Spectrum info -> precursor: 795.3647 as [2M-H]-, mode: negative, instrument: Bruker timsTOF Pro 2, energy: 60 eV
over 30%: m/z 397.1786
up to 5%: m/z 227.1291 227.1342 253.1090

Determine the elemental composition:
C23H22N6O
Fragment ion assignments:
397.1786 C23H21N6O-
Which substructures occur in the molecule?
amide, benzene ring, piperidine, pyrazole
Which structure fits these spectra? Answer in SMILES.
O=C(c1ccnn1-c1ccccc1)N1CCCC(c2n[nH]c(-c3ccccc3)n2)C1
